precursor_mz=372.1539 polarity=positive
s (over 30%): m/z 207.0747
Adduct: [M+H]+
Formula: C17H20F3N3O3
Fragments: 207.0747 C8H10F3N2O+
Smiles: Cc1nn(C)c(OCC(F)(F)F)c1CN(C)Cc1ccc2c(c1)OCO2
Instrument: Bruker timsTOF Pro 2
Collision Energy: 20 eV
Ccs: 180.3
